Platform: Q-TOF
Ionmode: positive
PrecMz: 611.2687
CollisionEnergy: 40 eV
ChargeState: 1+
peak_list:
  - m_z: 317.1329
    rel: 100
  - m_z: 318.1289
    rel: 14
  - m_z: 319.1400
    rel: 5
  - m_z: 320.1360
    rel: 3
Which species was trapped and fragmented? [2M+Na]+
Neutral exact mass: 294.1402
State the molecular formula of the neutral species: C15H22N2O2S
IHD? 6
